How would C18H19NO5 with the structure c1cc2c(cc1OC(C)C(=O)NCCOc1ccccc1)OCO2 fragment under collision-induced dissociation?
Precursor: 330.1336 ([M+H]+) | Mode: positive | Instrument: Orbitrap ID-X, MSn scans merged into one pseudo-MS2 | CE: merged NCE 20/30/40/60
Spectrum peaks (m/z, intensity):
ProductMz  height  assignment
44.0494  231  C2H6N+
55.0178  121  C3H3O+
65.0385  132  C5H5+
68.9970  101  C3HO2+
77.0385  292  C6H5+
79.0541  271  C6H7+
89.0385  137  C7H5+
91.0541  438  C7H7+
95.0490  204  C6H7O+
98.0599  347  C5H8NO+
99.0677  322  C5H9NO+
107.0490  373  C7H7O+
120.0568  385  C8H8O+
135.0439  512  C8H7O2+
137.0232  137  C7H5O3+
138.0310  170  C7H6O3+
138.0913  424  C8H12NO+
165.0546  1000  C9H9O3+
236.0919  859  C12H14NO4+
330.1331  162  C18H20NO5+
